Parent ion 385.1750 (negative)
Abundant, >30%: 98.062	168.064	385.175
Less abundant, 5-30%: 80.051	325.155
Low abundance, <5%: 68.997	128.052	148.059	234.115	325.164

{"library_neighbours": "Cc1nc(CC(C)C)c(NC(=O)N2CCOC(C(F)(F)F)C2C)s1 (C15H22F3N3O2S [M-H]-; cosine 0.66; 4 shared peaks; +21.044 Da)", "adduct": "[M-H]-", "candidate_formulas": "C19H25F3N2O3 (+1.4 ppm), C11H24F2N8O5 (-3.9 ppm), C17H33ClFO4P (+8.7 ppm), C14H32Cl2N6S (+9.5 ppm); 85 CHNOPSFCl formulas within 10 ppm", "formula": "C19H25F3N2O3", "fragments": "325.155 C19H21N2O3-; 168.064 C6H9F3NO-; 98.062 C5H8NO-", "smiles": "C1COCCC1(CNC(=O)N1CCOC(C(F)(F)F)C1C)c1ccccc1", "instrument": "Bruker timsTOF Pro 2", "collision_energy": "20 eV", "ccs": "187.2"}
